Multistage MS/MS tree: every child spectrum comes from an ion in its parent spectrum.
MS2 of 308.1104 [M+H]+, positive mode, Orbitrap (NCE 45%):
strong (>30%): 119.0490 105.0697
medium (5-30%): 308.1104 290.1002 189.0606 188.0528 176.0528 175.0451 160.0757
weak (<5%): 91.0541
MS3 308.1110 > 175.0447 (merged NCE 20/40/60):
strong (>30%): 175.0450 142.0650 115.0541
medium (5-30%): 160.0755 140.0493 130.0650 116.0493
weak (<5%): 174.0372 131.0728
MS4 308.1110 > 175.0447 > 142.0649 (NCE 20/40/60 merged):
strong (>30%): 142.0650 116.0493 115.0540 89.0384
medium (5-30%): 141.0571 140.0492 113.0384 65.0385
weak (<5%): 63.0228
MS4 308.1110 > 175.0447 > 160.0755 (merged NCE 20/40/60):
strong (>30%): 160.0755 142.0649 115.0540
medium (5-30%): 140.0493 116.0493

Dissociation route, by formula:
C19H18NOS+ -(C9H9O)-> C10H9NS+ -(HS)-> C10H8N+
What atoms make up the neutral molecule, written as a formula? C19H17NOS. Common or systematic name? 1-(4-methylphenyl)-2-[(4-methyl-2-quinolinyl)sulfanyl]ethanone. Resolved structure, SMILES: c1c(SCC(=O)c2ccc(C)cc2)nc2ccccc2c1C.
